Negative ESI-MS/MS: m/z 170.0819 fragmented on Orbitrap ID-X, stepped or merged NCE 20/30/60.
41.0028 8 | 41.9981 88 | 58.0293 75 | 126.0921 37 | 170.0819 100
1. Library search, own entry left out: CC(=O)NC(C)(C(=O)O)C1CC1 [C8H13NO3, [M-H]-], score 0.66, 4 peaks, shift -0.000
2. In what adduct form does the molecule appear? [M-H]-
3. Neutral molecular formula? C8H13NO3
4. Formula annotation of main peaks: 126.0921 C7H12NO-; 58.0293 C2H4NO-; 41.9981 CNO-; 41.0028 C2HO-
5. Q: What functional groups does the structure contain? carboxylic acid, lactam
6. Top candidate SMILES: O=C(O)CC1CCCCC(=O)N1
7. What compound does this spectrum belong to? 2-(7-oxoazepan-2-yl)acetic acid
